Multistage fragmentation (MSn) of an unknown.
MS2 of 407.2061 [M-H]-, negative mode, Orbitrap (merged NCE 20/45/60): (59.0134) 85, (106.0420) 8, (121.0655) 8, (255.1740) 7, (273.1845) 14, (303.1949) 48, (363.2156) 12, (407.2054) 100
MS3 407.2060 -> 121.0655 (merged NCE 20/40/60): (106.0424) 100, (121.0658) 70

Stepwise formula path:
C22H31O7- -(C14H22O6)-> C8H9O-
formula	C22H32O7
smiles	C1CCC2(C)C3CC4(O)OC(=O)C=C4C(C)C3C(O)C(OC(C)=O)C2C1(C)CO
